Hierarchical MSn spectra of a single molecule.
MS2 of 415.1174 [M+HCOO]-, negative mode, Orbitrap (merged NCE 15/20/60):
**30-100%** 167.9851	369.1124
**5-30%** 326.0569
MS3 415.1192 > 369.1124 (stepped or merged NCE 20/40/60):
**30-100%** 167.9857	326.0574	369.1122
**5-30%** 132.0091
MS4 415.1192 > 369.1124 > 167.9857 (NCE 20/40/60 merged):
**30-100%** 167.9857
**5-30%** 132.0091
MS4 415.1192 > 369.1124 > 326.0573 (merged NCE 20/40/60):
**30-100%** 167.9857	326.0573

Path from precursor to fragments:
C20H20ClN4O4- -(CH2O2)-> C19H18ClN4O2- -(C12H15N3)-> C7H3ClNO2-
C20H20ClN4O4- -(CH2O2)-> C19H18ClN4O2- -(C3H7)-> C16H11ClN4O2-
Q: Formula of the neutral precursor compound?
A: C19H19ClN4O2
Q: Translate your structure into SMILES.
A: CCCOc1ccc(NC(=O)c2cncc(-c3cnn(C)c3)c2)cc1Cl
Q: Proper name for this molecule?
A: N-(3-chloro-4-propoxyphenyl)-5-(1-methyl-1H-pyrazol-4-yl)pyridine-3-carboxamide
